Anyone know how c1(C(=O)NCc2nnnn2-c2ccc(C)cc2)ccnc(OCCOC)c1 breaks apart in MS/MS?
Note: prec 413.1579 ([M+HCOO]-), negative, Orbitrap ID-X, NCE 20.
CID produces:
367.1500:100 324.1331:93 312.1332:4 131.0604:76 42.0092:22
